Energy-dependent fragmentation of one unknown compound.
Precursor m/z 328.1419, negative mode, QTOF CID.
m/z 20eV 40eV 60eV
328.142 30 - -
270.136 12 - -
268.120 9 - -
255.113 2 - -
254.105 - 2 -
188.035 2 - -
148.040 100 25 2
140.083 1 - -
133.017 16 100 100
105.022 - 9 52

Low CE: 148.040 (C8H6NO2-) most intense. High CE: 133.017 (C5HN4O-) most intense.
Adduct	[M-H]-
Formula	C16H19N5O3
Smiles	COc1cc(C#N)ccc1OCC(=O)Nc1nc(C(C)C)nn1C
Name	2-(4-cyano-2-methoxyphenoxy)-N-[1-methyl-3-(propan-2-yl)-1H-1,2,4-triazol-5-yl]acetamide
